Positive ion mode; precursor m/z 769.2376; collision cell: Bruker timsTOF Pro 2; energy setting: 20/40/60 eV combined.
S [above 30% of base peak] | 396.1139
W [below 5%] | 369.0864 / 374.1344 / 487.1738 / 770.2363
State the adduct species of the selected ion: [2M+Na]+
What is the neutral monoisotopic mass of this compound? 373.1249
Which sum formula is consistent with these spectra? C16H18F3N3O4
